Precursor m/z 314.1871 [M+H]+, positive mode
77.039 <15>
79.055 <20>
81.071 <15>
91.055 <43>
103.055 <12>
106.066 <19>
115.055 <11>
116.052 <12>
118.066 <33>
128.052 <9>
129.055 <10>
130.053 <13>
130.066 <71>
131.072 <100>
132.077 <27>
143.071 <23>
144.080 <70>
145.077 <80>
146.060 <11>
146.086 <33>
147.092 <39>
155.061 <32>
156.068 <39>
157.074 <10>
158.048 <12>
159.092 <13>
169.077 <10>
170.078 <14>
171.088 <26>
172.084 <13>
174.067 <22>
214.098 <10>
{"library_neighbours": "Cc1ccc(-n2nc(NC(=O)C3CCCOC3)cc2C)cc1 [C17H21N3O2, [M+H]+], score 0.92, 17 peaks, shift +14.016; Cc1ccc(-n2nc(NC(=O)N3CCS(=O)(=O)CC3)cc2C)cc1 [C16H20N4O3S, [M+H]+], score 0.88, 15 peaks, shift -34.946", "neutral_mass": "313.1790", "formula": "C18H23N3O2", "fragments": "156.068 C10H8N2+, 155.061 C10H7N2+, 91.055 C7H7+", "diagnostic_ions": "77.039 = phenyl", "smiles": "Cc1ccc(-n2nc(NC(=O)C(C)(O)C3CCC3)cc2C)cc1", "instrument": "Bruker timsTOF Pro 2", "collision_energy": "60 eV", "ccs": "183.0"}
